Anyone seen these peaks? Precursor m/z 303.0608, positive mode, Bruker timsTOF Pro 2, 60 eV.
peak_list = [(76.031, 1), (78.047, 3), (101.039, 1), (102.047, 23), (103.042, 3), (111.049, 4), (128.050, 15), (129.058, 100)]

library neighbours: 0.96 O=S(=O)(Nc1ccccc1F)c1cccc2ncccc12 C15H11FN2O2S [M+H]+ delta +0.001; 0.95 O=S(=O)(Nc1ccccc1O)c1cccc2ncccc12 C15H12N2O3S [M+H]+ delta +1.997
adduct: [M+H]+
neutral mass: 302.0525
candidate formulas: C15H11FN2O2S (+3.3 ppm), C10H17F2O4PS (-6.0 ppm), C8H11F4N4O2P (-6.8 ppm); 66 CHNOPSFCl formulas within 10 ppm
formula: C15H11FN2O2S
precursor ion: C15H12FN2O2S+
fragments: 129.058 C9H7N+
smiles: c1ccc2cc(S(=O)(=O)Nc3cccc(F)c3)ccc2n1
name: N-(3-fluorophenyl)quinoline-6-sulfonamide
